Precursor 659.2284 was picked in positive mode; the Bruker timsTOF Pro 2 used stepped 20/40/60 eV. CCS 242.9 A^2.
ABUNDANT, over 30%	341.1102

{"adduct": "[2M+Na]+", "neutral_mass": "318.1191", "formula": "C14H17F3N2O3"}
